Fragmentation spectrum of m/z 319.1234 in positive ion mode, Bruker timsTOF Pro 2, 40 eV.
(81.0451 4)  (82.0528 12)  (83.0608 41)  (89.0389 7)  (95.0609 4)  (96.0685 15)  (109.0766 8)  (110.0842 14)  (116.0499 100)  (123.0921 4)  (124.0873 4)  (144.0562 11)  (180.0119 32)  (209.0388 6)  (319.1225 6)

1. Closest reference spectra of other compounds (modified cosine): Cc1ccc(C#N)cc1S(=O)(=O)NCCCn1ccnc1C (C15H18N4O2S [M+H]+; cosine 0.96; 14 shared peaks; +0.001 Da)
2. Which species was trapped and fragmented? [M+H]+
3. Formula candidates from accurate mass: C9H17F3N4O5 (+3.2 ppm), C15H18N4O2S (+3.4 ppm), C12H16F2N4O4 (+6.8 ppm); 57 CHNOPSFCl formulas within 10 ppm
4. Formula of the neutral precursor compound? C15H18N4O2S
5. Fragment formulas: 180.0119 C8H6NO2S+; 116.0499 C8H6N+; 110.0842 C6H10N2+; 109.0766 C6H9N2+; 96.0685 C5H8N2+; 89.0389 C7H5+; 83.0608 C4H7N2+; 82.0528 C4H6N2+
6. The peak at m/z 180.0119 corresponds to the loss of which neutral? C7H13N3
7. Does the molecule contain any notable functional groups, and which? nitrile; sulfonamide; benzene ring; imidazole
8. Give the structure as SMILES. Cc1cc(C#N)ccc1S(=O)(=O)NCCCn1ccnc1C
